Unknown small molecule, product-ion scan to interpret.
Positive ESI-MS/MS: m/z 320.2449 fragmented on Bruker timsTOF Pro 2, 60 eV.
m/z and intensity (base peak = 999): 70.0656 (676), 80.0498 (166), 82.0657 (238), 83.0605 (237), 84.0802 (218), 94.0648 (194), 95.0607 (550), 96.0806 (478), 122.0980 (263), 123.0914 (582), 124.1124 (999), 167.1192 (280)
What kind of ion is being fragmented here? [M+H]+. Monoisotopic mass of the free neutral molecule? 319.2372. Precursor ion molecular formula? C17H30N5O+. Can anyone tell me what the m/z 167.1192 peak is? C9H15N2O+. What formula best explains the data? C17H29N5O. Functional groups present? amide; secondary amine; tertiary amine; piperidine; pyrazole. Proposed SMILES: C1CC(NC(=O)CNC(C)Cn2cc(C)cn2)CCN1C1CC1. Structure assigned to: N-(1-cyclopropylpiperidin-4-yl)-2-{[1-(4-methyl-1H-pyrazol-1-yl)propan-2-yl]amino}acetamide.
